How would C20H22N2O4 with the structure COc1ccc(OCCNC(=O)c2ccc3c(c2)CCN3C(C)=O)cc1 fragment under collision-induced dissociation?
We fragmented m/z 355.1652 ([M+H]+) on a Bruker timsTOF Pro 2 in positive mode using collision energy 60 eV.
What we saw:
91.055   6
117.058   8
118.066   51
146.061   100
188.072   3
189.103   4
202.079   2
CCS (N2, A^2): 193.4
